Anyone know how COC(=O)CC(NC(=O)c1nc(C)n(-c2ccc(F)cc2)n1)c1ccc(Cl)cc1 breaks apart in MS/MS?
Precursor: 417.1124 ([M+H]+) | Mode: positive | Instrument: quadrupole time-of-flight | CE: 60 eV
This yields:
small peaks (<5%): m/z 102.0463 / 163.0305 / 165.0104 [C9H6ClO+]
mid-size peaks (5-30%): m/z 83.0290 / 95.0294 [C6H4F+] / 123.0356 / 125.0154 [C7H6Cl+] / 137.0158 [C8H6Cl+] / 138.9948
big peaks (>30%): m/z 91.0544 [C7H7+] / 135.0358 / 155.0263 [C8H8ClO+] / 204.0572
